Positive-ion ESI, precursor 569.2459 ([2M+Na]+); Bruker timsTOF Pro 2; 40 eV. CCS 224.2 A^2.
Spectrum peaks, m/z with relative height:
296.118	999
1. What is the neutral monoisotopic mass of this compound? 273.1277
2. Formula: C15H16FN3O
